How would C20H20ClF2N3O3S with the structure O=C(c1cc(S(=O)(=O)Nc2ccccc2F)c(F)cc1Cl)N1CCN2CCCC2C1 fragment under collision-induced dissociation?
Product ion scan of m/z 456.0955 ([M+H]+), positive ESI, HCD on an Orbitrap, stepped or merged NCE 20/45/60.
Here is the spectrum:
84.0807	14	C5H10N+
93.0573	12	C6H7N+
96.0808	21	C6H10N+
111.0480	9
125.1073	42	C7H13N2+
155.9775	100
156.9854	12
187.9676	19
203.0542	9
239.0515	24
240.0029	71
269.0501	38
270.0527	12
282.0940	56
329.9810	50	C13H7ClF2NO3S+
376.1238	12
378.1244	17
456.0955	52	C20H21ClF2N3O3S+
